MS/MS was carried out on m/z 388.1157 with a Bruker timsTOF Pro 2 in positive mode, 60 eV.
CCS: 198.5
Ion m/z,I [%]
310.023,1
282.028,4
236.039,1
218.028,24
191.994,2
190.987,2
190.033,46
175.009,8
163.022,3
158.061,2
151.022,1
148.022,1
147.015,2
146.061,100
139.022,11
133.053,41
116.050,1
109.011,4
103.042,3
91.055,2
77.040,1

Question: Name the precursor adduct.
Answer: [M+H]+
Question: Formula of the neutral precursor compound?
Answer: C19H21N3O2S2
Question: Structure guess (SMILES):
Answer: COc1ccc(-c2nc(C(=O)NCC(c3ccsc3)N(C)C)cs2)cc1
Question: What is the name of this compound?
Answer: N-[2-(dimethylamino)-2-(thiophen-3-yl)ethyl]-2-(4-methoxyphenyl)-1,3-thiazole-4-carboxamide
